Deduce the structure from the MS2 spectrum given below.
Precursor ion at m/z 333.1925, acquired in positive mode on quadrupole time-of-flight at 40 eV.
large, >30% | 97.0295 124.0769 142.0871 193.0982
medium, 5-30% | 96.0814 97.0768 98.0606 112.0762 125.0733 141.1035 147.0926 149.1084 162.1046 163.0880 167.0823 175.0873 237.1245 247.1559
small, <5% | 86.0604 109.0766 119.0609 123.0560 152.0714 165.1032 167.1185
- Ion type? [M+H]+
- State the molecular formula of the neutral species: C17H24N4O3
- Give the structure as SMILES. CCn1ccnc1C1OCCC1C(=O)N1CC(N2CCCC2=O)C1
- Putative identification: 1-{1-[(2R,3R)-2-(1-ethyl-1H-imidazol-2-yl)oxolane-3-carbonyl]azetidin-3-yl}pyrrolidin-2-one
